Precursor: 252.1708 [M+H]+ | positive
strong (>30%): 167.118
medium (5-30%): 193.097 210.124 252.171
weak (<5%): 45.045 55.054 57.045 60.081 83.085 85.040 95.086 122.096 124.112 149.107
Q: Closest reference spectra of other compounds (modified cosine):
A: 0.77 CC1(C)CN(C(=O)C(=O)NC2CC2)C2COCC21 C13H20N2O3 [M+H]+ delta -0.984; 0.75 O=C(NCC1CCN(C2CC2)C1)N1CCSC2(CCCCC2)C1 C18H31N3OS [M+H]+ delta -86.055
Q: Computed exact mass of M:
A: 251.1634
Q: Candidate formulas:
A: C13H21N3O2 (+0.6 ppm), C10H22FN3O3 (-4.0 ppm), C8H22ClN7 (+4.0 ppm)
Q: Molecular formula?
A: C13H21N3O2
Q: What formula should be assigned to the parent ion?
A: C13H22N3O2+
Q: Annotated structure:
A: CC(C)NC(=O)Nc1cc(C2(C)CCCC2)on1
Q: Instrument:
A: Orbitrap ID-X
Q: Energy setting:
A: NCE 30
